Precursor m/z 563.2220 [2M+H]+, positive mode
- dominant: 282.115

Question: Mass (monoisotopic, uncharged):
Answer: 281.1077
Question: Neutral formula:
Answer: C15H12FN5
Question: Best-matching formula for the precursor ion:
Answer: C30H25F2N10+
Question: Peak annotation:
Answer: 282.115 C15H13FN5+
Question: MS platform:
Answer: Bruker timsTOF Pro 2
Question: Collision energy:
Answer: 20 eV
Question: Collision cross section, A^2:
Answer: 212.8
